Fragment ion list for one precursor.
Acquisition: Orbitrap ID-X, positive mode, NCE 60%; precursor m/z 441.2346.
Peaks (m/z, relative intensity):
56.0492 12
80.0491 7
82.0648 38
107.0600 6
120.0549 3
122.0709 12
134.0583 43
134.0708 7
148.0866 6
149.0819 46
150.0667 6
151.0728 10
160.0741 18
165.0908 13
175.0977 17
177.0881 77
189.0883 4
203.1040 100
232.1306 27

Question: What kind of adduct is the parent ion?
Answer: [M+H]+
Question: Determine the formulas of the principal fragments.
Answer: 232.1306 C10H14N7+; 203.1040 C9H11N6+; 177.0881 C7H9N6+; 165.0908 C10H13O2+; 82.0648 C5H8N+
Question: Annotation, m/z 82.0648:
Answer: C5H8N+
Question: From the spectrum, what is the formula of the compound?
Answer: C21H28N8O3
Question: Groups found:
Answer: amide, methoxy, tertiary amine, aniline nitrogen, benzene ring, piperazine, pyrimidine
Question: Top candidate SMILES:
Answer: COc1ccc(CCNC(=O)CN2CCN(c3ncnc4c3nnn4C)CC2)cc1OC
